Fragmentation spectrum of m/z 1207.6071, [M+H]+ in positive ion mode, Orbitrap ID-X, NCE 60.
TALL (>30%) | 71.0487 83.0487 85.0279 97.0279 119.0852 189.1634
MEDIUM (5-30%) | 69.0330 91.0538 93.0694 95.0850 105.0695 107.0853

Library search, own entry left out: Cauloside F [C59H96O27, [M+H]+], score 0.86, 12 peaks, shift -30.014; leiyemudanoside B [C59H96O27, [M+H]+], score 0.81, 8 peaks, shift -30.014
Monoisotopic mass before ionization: 1206.6033
What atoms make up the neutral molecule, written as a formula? C58H94O26
Formula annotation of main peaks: 97.0279 C5H5O2+; 85.0279 C4H5O2+; 83.0487 C5H7O+; 71.0487 C4H7O+; 69.0330 C4H5O+
Loss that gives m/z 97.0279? C53H90O24
Ontology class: Lipids and lipid-like molecules / Prenol lipids
Report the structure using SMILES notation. CC1OC(OC2C(OC3CCC4(C)C(CCC5(C)C4CC=C4C6CC(C)(C)CCC6(C(=O)OC6OC(CO)C(OC7OC(CO)C(O)C(O)C7O)C(O)C6O)CCC45C)C3(C)CO)OCC(O)C2OC2OCC(O)C(O)C2O)C(O)C(O)C1O
Structure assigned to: Fulvotomentoside A
